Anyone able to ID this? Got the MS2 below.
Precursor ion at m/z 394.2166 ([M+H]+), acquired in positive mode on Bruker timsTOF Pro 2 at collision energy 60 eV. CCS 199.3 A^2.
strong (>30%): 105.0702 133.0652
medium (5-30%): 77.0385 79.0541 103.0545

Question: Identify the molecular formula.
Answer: C20H31N3O3S
Question: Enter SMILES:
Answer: Cc1ccc(C(=O)N2CCN(S(=O)(=O)N(C)C3CCCCC3)CC2)c(C)c1
